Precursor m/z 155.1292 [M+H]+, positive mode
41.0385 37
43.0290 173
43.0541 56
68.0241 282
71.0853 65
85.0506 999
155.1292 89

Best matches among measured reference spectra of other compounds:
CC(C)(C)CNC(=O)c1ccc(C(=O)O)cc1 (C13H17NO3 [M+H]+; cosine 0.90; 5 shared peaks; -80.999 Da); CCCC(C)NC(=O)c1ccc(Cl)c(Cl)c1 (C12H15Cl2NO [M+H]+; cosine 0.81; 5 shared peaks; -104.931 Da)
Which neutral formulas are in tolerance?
C7H14N4 (+0.5 ppm)
Identify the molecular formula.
C7H14N4
Formula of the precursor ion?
C7H15N4+
Annotate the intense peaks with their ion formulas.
85.0506 C2H5N4+; 71.0853 C5H11+; 68.0241 C2H2N3+; 43.0541 C3H7+; 43.0290 CH3N2+; 41.0385 C3H5+
Report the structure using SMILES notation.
CCC(C)(C)N=C(N)NC#N
Library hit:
Guancydine
Which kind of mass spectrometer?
Orbitrap ID-X
Energy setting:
NCE 15/20/60 merged
